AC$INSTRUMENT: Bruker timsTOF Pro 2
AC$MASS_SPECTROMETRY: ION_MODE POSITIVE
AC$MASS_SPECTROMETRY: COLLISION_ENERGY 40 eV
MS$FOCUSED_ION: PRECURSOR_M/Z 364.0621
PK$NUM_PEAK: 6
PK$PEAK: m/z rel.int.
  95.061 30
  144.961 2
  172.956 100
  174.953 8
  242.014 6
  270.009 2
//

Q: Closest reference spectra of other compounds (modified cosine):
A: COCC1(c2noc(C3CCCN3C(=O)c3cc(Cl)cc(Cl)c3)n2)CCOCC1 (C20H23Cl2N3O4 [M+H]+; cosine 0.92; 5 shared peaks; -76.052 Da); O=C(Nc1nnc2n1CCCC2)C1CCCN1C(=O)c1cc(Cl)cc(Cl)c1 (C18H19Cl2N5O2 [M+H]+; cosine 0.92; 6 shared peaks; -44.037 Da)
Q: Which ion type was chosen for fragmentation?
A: [M+H]+
Q: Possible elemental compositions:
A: C13H10FN7O3S (-0.4 ppm), C17H15Cl2N3O2 (+1.9 ppm), C10H11F2N7O4S (-3.6 ppm), C13H10F5N5S (-7.9 ppm); 131 CHNOPSFCl formulas within 10 ppm
Q: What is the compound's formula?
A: C17H15Cl2N3O2
Q: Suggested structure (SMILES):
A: O=C(Nc1ccncc1)C1CCCN1C(=O)c1cc(Cl)ccc1Cl
